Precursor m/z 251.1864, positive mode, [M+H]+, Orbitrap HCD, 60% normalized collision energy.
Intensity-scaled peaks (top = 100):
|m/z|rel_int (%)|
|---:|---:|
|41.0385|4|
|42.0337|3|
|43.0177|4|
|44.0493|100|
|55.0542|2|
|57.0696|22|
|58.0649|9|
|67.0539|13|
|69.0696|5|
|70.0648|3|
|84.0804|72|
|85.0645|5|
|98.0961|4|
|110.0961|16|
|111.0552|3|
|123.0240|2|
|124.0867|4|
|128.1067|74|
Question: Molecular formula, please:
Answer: C13H22N4O
Question: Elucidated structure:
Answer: CC1CN(Cc2nnc(C3CC3)n2C)CCC1O
